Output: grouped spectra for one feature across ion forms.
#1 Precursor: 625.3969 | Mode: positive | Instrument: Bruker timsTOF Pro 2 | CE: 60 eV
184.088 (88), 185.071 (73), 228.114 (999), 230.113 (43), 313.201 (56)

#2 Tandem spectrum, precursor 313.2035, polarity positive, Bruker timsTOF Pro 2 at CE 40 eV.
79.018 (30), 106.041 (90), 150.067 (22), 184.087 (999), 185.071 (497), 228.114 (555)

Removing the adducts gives 312.1948 from 625.3969 as [2M+H]+; 312.1962 from 313.2035 as [M+H]+.
Which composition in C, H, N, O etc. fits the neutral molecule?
C18H24N4O
Dominant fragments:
from the [2M+H]+ precursor, 313.201 C18H25N4O+, 228.114 C13H14N3O+, 185.071 C11H9N2O+, 184.088 C11H10N3+
Propose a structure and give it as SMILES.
c1ccc(Cc2cc(C(=O)N3CCN(C)CC3(C)C)[nH]n2)cc1
Name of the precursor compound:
1-(3-benzyl-1H-pyrazole-5-carbonyl)-2,2,4-trimethylpiperazine
